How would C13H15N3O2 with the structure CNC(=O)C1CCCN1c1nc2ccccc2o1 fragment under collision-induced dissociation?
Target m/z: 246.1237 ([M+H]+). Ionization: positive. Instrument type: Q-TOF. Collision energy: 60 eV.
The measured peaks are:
90.034; 100 / 93.033; 22 / 120.045; 29 / 135.056; 50 / 145.040; 33 / 159.056; 22 / 170.060; 19 / 187.087; 26
